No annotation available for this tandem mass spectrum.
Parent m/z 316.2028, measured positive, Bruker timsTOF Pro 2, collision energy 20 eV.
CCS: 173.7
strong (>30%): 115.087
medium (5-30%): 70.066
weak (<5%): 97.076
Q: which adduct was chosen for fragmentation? [M+H]+. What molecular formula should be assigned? C18H25N3O2. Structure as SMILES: O=C(NCC1(Cc2ccccc2)CCC1)NC1CCCNC1=O.
